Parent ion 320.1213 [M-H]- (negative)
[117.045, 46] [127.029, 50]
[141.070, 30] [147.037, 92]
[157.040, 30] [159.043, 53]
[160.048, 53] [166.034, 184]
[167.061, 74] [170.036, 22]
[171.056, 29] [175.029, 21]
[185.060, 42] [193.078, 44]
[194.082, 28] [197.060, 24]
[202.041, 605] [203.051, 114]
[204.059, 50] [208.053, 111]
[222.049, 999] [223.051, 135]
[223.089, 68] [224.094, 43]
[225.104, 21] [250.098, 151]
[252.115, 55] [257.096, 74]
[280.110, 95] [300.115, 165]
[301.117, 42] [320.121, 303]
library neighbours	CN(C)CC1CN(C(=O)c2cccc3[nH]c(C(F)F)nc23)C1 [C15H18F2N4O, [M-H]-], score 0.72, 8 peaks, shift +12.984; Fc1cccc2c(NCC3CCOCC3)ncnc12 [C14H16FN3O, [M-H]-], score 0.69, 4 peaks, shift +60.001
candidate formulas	C10H19N5O7 (+0.4 ppm), C16H17F2N3O2 (-1.0 ppm), C17H21FNO2P (-2.5 ppm), C9H20N7O4P (-8.9 ppm); 43 CHNOPSFCl formulas within 10 ppm
formula	C16H17F2N3O2
groups	amide, benzene ring, imidazole
smiles	O=C(c1cccc2[nH]c(C(F)F)nc12)N1CC(C2CCOC2)C1
instrument	Bruker timsTOF Pro 2
collision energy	40 eV
ccs	172.3
